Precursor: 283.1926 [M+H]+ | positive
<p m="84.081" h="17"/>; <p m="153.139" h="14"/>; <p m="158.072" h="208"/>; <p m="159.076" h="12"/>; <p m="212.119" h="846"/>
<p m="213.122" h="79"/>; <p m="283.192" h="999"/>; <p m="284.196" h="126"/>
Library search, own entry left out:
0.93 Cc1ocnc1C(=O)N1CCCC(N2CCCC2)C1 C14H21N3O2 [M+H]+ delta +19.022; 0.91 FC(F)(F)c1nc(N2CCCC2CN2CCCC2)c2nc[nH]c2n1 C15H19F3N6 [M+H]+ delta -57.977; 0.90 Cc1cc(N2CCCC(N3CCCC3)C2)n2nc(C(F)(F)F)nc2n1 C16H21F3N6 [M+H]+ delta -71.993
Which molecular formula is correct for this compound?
C17H22N4
Which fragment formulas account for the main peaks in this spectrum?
212.119 C13H14N3+, 158.072 C9H8N3+
Which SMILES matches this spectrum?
c1ccc2nc(N3CCC(N4CCCC4)CC3)cnc2c1
Instrument:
Bruker timsTOF Pro 2
Energy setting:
20 eV
